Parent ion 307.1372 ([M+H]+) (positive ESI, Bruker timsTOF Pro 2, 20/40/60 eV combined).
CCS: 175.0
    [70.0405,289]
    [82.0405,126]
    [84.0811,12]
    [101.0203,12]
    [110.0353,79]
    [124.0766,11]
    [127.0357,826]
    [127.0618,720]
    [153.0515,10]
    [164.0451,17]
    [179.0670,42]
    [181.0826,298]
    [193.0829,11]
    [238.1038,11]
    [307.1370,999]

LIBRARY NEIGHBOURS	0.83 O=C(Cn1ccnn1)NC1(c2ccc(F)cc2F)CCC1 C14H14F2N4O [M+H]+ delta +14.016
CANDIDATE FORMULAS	C15H16F2N4O (+2.3 ppm), C13H22O8 (-5.0 ppm), C10H16F6N4 (+6.6 ppm), C10H22F3N2O3P (-6.8 ppm); 33 CHNOPSFCl formulas within 10 ppm
FORMULA	C15H16F2N4O
FRAGMENTS	181.0826 C11H11F2+; 127.0618 C4H7N4O+; 127.0357 C7H5F2+; 82.0405 C3H4N3+; 70.0405 C2H4N3+
NAME	N-[1-(2,4-difluorophenyl)cyclopentyl]-2-(1H-1,2,3-triazol-1-yl)acetamide
SMILES	O=C(Cn1ccnn1)NC1(c2ccc(F)cc2F)CCCC1
